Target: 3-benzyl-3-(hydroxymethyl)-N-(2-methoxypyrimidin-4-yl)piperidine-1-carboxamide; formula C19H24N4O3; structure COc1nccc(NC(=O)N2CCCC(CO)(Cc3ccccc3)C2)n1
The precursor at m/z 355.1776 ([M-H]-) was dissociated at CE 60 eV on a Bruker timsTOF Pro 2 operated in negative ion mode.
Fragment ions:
strong (>30%): 109.028 124.052
medium (5-30%): 92.025 150.031
weak (<5%): 65.015 83.050 94.041
